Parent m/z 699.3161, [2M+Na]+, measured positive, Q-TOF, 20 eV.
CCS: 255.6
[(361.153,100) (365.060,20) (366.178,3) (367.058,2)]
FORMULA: C20H22N2O3
FRAGMENTS: 361.153 C20H22N2NaO3+
